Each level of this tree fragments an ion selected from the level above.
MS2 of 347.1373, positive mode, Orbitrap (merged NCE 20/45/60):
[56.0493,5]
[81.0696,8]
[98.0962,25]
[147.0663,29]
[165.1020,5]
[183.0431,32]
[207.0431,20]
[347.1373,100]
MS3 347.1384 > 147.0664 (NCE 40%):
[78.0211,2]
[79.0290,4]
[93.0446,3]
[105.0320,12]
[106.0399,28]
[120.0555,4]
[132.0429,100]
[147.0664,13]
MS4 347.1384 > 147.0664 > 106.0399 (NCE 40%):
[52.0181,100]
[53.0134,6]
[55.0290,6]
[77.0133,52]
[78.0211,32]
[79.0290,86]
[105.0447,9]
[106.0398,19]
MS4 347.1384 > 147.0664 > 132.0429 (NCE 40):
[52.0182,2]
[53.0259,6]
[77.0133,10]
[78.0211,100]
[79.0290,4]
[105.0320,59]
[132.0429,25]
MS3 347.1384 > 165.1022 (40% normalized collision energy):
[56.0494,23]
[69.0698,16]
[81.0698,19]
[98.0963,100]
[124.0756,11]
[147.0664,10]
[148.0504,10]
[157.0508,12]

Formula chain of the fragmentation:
C16H20ClN6O+ -(C9H13ClN2O)-> C7H7N4+ -(C2H3N)-> C5H4N3+
C16H20ClN6O+ -(C9H13ClN2O)-> C7H7N4+ -(CH3)-> C6H4N4+
C16H20ClN6O+ -(C7H7ClN4)-> C9H13N2O+
adduct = [M+H]+
formula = C16H19ClN6O
smiles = CC1CCN(C(=O)CC#N)CC1N(C)c1nc(Cl)nc2[nH]ccc12
